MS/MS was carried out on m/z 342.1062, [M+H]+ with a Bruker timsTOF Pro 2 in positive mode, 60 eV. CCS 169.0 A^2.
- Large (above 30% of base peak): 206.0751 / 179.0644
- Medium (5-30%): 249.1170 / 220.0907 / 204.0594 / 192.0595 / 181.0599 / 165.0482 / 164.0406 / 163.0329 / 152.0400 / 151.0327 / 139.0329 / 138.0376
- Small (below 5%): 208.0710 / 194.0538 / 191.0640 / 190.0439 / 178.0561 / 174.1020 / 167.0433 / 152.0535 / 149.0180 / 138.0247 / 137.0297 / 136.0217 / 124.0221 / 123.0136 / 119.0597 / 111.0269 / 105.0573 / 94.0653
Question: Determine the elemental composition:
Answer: C13H19N5O2S2
Question: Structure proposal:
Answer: CNS(=O)(=O)N1CCN(c2nc(C)nc3scc(C)c23)CC1
Question: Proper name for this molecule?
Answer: 4-{2,5-dimethylthieno[2,3-d]pyrimidin-4-yl}-N-methylpiperazine-1-sulfonamide
